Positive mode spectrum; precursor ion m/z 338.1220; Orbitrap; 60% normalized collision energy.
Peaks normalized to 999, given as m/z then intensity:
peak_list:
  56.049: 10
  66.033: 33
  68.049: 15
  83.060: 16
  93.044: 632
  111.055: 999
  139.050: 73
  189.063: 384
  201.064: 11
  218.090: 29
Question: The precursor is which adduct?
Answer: [M+H]+
Question: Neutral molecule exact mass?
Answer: 337.1150
Question: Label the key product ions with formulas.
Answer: 189.063 C8H8F3N2+, 93.044 C5H5N2+, 66.033 C4H4N+
Question: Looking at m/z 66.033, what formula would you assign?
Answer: C4H4N+
Question: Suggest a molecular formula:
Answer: C15H14F3N5O
Question: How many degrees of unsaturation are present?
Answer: 10
Question: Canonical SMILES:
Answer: Nc1cccnc1C(=O)N1CCC(c2nccc(C(F)(F)F)n2)C1
